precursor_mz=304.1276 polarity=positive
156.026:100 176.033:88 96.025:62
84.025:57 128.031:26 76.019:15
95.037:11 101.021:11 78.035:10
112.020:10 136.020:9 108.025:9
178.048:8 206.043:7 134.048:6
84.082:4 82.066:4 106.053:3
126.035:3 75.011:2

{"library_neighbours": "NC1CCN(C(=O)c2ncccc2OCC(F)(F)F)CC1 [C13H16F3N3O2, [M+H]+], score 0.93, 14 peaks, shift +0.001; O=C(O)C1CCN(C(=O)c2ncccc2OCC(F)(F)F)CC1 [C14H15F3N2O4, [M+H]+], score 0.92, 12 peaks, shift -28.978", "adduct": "[M+H]+", "candidate_formulas": "C13H16F3N3O2 (+2.8 ppm), C11H21N5OS2 (+5.2 ppm), C8H17ClF3N7 (+5.7 ppm), C16H15F2N3O (+6.6 ppm), C11H24F2NO2PS (-10.0 ppm); 32 CHNOPSFCl formulas within 10 ppm", "formula": "C13H16F3N3O2", "smiles": "NCC1CCN(C(=O)c2ncccc2OCC(F)(F)F)C1", "instrument": "Bruker timsTOF Pro 2", "collision_energy": "60 eV", "ccs": "162.9"}
